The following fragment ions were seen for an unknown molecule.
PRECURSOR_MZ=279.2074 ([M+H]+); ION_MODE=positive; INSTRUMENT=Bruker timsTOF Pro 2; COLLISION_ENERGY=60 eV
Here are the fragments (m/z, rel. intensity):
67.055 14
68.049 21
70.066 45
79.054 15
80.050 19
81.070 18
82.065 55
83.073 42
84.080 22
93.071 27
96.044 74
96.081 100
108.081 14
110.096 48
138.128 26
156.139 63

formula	C16H26N2O2
groups	tertiary amine; piperidine
smiles	CCc1noc(C)c1CN1CCCC2(CCCCO2)C1
